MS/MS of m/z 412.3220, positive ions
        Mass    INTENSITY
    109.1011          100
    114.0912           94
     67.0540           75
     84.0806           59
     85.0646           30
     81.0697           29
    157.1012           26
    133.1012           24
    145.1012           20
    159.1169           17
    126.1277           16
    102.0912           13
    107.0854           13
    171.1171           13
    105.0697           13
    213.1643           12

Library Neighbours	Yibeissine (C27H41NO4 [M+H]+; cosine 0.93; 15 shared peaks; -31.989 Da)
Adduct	[M+H]+
Candidate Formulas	C20H41N7S (+0.7 ppm), C18H43FN5O2P (+2.1 ppm), C27H41NO2 (+2.4 ppm), C22H42ClN5 (+4.5 ppm); 10 CHNOPSFCl formulas within 5 ppm
Formula	C27H41NO2
Smiles	CC1=C2CC3C(CC=C4CC(O)CCC43C)C2CCC12OC1CC(C)CNC1C2C
Name	Cyclopamine
Instrument	Orbitrap ID-X
Collision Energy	60% (normalized)
